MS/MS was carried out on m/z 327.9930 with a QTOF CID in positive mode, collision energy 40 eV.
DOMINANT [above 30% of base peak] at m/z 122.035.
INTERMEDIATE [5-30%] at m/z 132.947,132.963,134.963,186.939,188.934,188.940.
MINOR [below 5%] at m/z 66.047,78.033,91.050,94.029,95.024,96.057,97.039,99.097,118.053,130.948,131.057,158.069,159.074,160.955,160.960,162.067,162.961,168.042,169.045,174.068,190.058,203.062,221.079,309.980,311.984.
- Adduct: [M+H]+
- Which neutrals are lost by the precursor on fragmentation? H2O (water) to 309.980
- Neutral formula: C11H10BrN3O4
- In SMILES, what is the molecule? c1cn(CC(=O)O)nc1NC(=O)c1oc(Br)cc1C
- Putative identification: 2-[3-(5-bromo-3-methylfuran-2-amido)-1H-pyrazol-1-yl]acetic acid
